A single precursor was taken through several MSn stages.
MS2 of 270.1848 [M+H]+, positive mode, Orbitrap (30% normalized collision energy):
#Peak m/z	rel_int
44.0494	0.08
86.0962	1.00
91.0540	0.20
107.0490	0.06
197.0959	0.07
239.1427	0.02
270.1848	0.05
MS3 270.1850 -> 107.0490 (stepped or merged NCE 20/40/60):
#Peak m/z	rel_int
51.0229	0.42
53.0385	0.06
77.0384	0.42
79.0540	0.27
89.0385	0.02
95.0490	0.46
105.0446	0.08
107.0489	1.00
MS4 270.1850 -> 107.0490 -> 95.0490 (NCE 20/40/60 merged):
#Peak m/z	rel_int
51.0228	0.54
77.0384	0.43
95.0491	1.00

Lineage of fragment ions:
C18H24NO+ -(C11H17N)-> C7H7O+ -(C)-> C6H7O+
Deduce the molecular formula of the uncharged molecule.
C18H23NO
Molecule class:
Benzenoids > Benzene and substituted derivatives > Diphenylmethanes
Give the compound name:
Bifemelane
Which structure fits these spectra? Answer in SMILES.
CNCCCCOc1ccccc1Cc1ccccc1
